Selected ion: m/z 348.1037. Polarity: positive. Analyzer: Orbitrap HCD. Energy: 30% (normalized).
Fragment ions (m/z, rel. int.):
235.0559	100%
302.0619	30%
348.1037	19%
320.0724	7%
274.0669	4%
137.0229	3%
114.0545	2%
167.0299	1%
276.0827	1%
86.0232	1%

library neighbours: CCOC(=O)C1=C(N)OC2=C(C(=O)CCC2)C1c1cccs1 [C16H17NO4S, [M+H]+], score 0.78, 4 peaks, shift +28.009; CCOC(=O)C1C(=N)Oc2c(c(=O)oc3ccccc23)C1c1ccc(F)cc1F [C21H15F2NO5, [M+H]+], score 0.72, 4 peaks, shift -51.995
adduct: [M+H]+
formula: C18H15F2NO4
precursor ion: C18H16F2NO4+
fragments: 320.0724 C16H12F2NO4+, 302.0619 C16H10F2NO3+, 274.0669 C15H10F2NO2+
neutral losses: C2H4 (ethylene) to 320.0724, C2H6O (ethanol) to 302.0619
rdbe: 11
groups: ester; phenol; benzene ring; aryl fluoride
smiles: CCOC(=O)C1=C(N)Oc2cc(O)ccc2C1c1ccc(F)cc1F
